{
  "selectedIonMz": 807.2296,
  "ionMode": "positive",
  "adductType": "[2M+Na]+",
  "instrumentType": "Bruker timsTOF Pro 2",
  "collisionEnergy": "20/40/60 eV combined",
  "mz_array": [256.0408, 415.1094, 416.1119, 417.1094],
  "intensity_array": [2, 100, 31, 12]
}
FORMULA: C22H20N2O3S
GROUPS: carboxylic acid, amide, benzene ring, thiazole
SMILES: O=C(O)C1CN(C(=O)Cc2csc(Cc3ccccc3)n2)Cc2ccccc21
